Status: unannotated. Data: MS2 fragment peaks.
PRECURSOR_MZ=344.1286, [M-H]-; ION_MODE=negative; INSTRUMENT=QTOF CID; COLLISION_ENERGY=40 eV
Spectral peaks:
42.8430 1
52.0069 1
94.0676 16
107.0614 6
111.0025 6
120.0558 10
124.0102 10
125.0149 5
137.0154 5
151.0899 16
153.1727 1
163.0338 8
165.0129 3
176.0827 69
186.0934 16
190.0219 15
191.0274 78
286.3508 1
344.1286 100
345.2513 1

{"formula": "C17H20ClN5O", "smiles": "N1(C(=O)C2(Cc3ccccc3Cl)CC2)CCCC(c2nnn[nH]2)C1"}
